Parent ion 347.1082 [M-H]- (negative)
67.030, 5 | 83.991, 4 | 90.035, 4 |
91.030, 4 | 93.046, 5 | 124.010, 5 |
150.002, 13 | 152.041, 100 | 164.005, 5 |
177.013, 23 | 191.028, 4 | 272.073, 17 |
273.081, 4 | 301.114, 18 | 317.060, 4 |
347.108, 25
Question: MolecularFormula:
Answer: C17H20N2O4S
Question: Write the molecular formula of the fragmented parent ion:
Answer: C17H19N2O4S-
Question: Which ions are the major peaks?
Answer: 152.041 C7H8N2S-, 150.002 C7H4NOS-, 124.010 C5H4N2S-
Question: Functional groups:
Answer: amide, methoxy, benzene ring, thiazole
Question: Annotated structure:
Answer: COc1cc(C(=O)Nc2nc3c(s2)CCCC3)cc(OC)c1OC
Question: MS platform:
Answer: Orbitrap ID-X, MSn scans merged into one pseudo-MS2
Question: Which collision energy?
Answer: merged NCE 20/40/45/60
